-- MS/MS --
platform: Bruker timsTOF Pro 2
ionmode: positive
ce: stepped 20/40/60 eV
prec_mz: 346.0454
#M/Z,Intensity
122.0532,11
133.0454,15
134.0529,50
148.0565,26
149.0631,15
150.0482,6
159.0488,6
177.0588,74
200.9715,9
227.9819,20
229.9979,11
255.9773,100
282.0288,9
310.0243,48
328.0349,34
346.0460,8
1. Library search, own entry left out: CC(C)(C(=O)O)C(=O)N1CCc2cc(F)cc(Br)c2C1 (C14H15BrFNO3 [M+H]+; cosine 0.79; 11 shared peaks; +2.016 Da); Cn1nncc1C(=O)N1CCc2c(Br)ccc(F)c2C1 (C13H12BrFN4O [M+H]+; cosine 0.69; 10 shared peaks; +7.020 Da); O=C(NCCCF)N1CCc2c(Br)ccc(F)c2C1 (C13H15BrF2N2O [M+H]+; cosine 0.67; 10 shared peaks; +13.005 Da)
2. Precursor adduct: [M+H]+
3. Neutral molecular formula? C14H17BrFNO3
4. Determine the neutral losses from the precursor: H2O (water) to 328.0349; H4O2 (two waters) to 310.0243
5. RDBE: 6
6. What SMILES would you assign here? CC(C)(O)C(O)C(=O)N1CCc2cc(Br)c(F)cc2C1
